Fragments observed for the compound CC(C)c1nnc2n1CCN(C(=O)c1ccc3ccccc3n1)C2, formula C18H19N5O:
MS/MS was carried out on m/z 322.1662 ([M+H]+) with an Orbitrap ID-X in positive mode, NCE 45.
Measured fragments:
128.049 5 C9H6N+
146.060 100
166.121 4 C8H14N4+
174.055 6
183.092 3 C12H11N2+
199.086 3 C12H11N2O+
294.172 2 C17H20N5+
322.167 3 C18H20N5O+
